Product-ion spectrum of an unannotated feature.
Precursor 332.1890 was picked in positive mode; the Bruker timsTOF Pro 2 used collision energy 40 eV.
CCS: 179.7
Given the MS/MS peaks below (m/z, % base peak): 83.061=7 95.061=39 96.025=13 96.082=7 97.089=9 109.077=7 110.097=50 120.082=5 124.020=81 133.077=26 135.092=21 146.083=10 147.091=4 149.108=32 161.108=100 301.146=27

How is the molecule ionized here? [M+H]+
What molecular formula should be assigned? C17H22FN5O
Please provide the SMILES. CN1CCCC(CNC(=O)c2ccncc2F)C1c1ccnn1C
What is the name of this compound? 3-fluoro-N-{[(2R,3S)-1-methyl-2-(1-methyl-1H-pyrazol-5-yl)piperidin-3-yl]methyl}pyridine-4-carboxamide
